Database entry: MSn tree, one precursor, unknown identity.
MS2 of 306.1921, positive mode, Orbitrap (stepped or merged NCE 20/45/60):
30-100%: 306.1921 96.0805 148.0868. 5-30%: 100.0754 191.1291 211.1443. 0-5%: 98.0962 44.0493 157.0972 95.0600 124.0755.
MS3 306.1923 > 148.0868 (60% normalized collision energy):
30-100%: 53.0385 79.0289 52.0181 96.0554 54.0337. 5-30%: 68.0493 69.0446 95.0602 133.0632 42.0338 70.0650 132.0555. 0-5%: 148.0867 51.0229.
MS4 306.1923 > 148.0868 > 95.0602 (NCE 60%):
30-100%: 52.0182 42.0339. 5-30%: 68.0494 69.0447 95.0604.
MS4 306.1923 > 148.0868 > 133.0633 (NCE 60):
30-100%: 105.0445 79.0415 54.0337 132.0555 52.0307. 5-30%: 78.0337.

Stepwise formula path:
C15H24N5O2+ -(C7H14N2O2)-> C8H10N3+ -(C3H3N)-> C5H7N2+
C15H24N5O2+ -(C7H14N2O2)-> C8H10N3+ -(CH3)-> C7H7N3+
{"adduct": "[M+H]+", "formula": "C15H23N5O2", "smiles": "O=C(CN1CCC(Nc2ccncn2)CC1)N1CCOCC1"}
